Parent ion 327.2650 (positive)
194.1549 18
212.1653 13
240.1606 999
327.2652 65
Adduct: [M+H]+
Formula: C18H34N2O3
Rdbe: 3
Smiles: CC(C)(C)CNC(=O)CC1(C(=O)NCC(C)(C)C)CCOCC1
Name: N-(2,2-dimethylpropyl)-4-{[(2,2-dimethylpropyl)carbamoyl]methyl}oxane-4-carboxamide
Instrument: Bruker timsTOF Pro 2
Collision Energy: 20 eV
Ccs: 187.9
